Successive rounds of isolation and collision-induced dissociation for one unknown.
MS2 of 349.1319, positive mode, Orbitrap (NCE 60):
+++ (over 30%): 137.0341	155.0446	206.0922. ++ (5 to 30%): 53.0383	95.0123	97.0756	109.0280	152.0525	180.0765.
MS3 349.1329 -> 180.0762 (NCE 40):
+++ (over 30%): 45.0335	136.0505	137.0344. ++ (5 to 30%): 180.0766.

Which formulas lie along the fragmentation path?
C16H21N4O3S+ -(C8H11NOS)-> C8H10N3O2+
adduct: [M+H]+
formula: C16H20N4O3S
smiles: OC(CN1CCN(C(=O)c2ccc(=O)n(C)n2)CC1)c1cccs1
